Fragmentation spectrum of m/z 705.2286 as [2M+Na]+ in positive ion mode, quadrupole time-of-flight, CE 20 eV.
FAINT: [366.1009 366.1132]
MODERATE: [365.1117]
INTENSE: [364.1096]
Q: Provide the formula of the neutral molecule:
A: C18H19N3O2S
Q: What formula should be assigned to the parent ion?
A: C36H38N6NaO4S2+
